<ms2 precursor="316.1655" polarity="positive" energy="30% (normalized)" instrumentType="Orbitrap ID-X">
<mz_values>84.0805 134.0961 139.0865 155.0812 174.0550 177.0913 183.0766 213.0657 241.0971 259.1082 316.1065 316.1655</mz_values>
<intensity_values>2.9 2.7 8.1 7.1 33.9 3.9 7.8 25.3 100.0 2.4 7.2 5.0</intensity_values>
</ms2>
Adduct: [M+H]+
Formula: C17H21N3O3
Groups: amide, alcohol, aniline nitrogen, benzene ring, pyridine
Smiles: CCOc1ccc(Nc2ncccc2C(=O)NCC(C)O)cc1
